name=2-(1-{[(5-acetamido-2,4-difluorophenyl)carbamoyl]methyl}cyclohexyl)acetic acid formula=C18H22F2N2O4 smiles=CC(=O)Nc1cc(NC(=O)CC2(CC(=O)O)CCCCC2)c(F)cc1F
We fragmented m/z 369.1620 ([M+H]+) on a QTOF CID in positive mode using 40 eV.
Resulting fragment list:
data = [
    (323.1572, 14, "C17H21F2N2O2+"),
    (309.1407, 26, "C16H19F2N2O2+"),
    (291.1311, 8, "C16H17F2N2O+"),
    (281.1469, 6, "C15H19F2N2O+"),
    (267.1307, 22, "C14H17F2N2O+"),
    (229.0792, 18, "C10H11F2N2O2+"),
    (213.0479, 34, "C9H7F2N2O2+"),
    (211.0683, 9, "C10H9F2N2O+"),
    (187.0680, 95, "C8H9F2N2O+"),
    (185.0529, 23, "C8H7F2N2O+"),
    (171.0370, 6, "C7H5F2N2O+"),
    (145.0576, 73, "C6H7F2N2+"),
    (137.0971, 5),
    (125.0515, 18),
    (123.0809, 100, "C8H11O+"),
    (119.0864, 7),
    (95.0861, 44, "C7H11+"),
    (93.0703, 5, "C7H9+"),
    (81.0703, 18, "C6H9+"),
    (79.0549, 6)
]
CCS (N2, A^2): 186.8
